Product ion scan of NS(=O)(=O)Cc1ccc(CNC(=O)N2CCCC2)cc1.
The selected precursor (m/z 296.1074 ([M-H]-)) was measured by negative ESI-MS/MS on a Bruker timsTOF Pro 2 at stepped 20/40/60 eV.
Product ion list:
BEGIN PEAKS
#1 MZ = 63.9627 i = 2.2 annotation = O2S-
#2 MZ = 78.9737 i = 84.5 annotation = HNO2S-
#3 MZ = 118.0660 i = 8.7 annotation = C8H8N-
#4 MZ = 182.0273 i = 7.4 annotation = C8H8NO2S-
#5 MZ = 225.0337 i = 42.4 annotation = C9H9N2O3S-
#6 MZ = 296.1081 i = 100.0 annotation = C13H18N3O3S-
END PEAKS
CCS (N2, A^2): 170.7
